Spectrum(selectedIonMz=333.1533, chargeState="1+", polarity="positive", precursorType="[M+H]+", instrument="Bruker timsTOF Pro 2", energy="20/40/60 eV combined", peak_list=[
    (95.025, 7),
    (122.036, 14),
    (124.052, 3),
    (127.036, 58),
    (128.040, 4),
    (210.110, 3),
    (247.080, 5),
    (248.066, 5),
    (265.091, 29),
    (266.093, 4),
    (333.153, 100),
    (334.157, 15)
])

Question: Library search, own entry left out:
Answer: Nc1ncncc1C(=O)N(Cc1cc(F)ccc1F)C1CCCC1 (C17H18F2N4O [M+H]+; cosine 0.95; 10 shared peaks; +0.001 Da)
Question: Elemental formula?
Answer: C17H18F2N4O
Question: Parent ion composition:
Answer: C17H19F2N4O+
Question: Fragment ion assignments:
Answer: 265.091 C12H11F2N4O+, 127.036 C7H5F2+, 122.036 C5H4N3O+
Question: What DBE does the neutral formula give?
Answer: 10
Question: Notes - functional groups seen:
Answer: amide, benzene ring, pyrimidine, aryl fluoride
Question: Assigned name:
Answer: 4-amino-N-cyclopentyl-N-[(2,6-difluorophenyl)methyl]pyrimidine-5-carboxamide
Question: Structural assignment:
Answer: Nc1ncncc1C(=O)N(Cc1c(F)cccc1F)C1CCCC1
